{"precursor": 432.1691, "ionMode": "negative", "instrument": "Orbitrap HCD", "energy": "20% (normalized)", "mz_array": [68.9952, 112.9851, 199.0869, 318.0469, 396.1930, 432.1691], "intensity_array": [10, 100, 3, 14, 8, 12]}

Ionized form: [M+Cl]-
Candidate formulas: C22H27N3O4 (-1.2 ppm), C17H27F4N3O3 (+2.1 ppm), C13H26F3N9S (+3.3 ppm), C16H33Cl2N5O2 (-3.6 ppm), C15H32FN5O2S2 (+3.9 ppm); 35 CHNOPSFCl formulas within 5 ppm
Neutral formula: C22H27N3O4
Fragment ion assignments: 396.1930 C22H26N3O4-
Structure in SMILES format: C1CC2(CO)CCC1(CNC(=O)Nc1ccc(Oc3ccncc3)cc1C)CO2
